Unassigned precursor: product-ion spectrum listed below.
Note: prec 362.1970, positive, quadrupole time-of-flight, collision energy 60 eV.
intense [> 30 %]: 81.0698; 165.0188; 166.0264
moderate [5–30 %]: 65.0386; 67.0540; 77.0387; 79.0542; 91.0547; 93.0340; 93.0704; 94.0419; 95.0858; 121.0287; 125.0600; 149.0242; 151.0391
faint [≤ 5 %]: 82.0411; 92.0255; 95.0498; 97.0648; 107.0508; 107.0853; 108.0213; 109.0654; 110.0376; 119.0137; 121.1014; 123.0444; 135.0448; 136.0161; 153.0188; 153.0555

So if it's [M+H]+, the molecule itself is 362.1970 - 1.0073 = 361.1897 Da.
Candidates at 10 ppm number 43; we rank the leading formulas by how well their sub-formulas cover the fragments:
C20H27NO5 +2.2 ppm, 100%
C18H29F2NO2S +2.8 ppm, 99%
C21H23N5O -1.5 ppm, 92%
C21H28FNOS +6.0 ppm, 86%
C11H26F3N7OS +7.1 ppm, 76%
Result: C20H27NO5 (+2.2 ppm, RDBE 8). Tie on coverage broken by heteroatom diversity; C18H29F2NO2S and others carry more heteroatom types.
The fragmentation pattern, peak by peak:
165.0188 C8H5O4+, loss of C12H23NO
149.0242 C8H5O3+, loss of C12H23NO2
95.0858 C7H11+, loss of C13H17NO5
93.0704 C7H9+, loss of C13H19NO5
81.0698 C6H9+, loss of C14H19NO5
79.0542 C6H7+, loss of C14H21NO5
77.0387 C6H5+, loss of C14H23NO5; phenyl
Rough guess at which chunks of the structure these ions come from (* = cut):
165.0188 *OC(=O)c1ccc(O*)c(OC)c1
95.0858 *CC1CC(*)C1(C)C
93.0704 *CC1CC(*)C1(C)C
81.0698 *C1CC(*)C1(C)C
Taken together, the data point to COc1cc(C(=O)OC2CC3CC(C2C)C3(C)C)ccc1OCC(N)=O (C20H27NO5).
